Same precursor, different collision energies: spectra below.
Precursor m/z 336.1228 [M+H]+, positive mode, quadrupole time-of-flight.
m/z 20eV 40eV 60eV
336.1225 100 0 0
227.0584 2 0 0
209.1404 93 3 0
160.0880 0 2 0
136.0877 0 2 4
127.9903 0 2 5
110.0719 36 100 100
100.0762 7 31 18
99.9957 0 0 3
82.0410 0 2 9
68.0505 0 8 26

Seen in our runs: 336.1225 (C15H19ClN5O2+) tops the low-energy scan, 110.0719 (C5H8N3+) tops the high-energy scan.
Q: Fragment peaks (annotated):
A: 209.1404 C10H17N4O+; 110.0719 C5H8N3+; 100.0762 C5H10NO+; 68.0505 C4H6N+
Q: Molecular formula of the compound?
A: C15H18ClN5O2
Q: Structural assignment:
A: COC1CC(c2nnc3n2CCC3)N(C(=O)c2cc(Cl)c[nH]2)C1
